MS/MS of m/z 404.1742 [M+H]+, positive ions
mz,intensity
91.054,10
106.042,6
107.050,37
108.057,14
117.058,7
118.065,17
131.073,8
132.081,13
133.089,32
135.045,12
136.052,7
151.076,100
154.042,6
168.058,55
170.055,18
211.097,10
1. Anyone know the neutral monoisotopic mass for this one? 403.1663
2. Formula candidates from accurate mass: C21H26ClN3O3 (+1.6 ppm), C11H24ClF2N9O3 (+2.6 ppm), C19H22FN5O4 (+3.3 ppm), C13H27ClFN5O6 (+8.8 ppm); 112 CHNOPSFCl formulas within 10 ppm
3. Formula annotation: C21H26ClN3O3
4. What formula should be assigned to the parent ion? C21H27ClN3O3+
5. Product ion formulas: 168.058 C9H11ClN+, 151.076 C9H11O2+, 107.050 C7H7O+
6. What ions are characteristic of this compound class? 107.050 = hydroxybenzyl; 91.054 = benzyl/tropylium
7. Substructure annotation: methoxy, aniline nitrogen, urea, benzene ring, piperazine, aryl chloride
8. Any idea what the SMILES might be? N(Cc1ccc(OC)c(OC)c1)C(=O)N1CCN(c2cc(Cl)ccc2C)CC1
9. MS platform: Bruker timsTOF Pro 2
10. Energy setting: 60 eV
11. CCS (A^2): 193.8
